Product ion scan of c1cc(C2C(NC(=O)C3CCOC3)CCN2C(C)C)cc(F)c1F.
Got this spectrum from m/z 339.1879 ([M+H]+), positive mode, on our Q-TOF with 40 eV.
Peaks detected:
dominant (>30%): m/z 182.0782 [C10H10F2N+] 224.1251 [C13H16F2N+]
intermediate (5-30%): m/z 72.0810 [C4H10N+] 156.0626 [C8H8F2N+] 165.0517 [C10H7F2+] 170.0782 [C9H10F2N+]
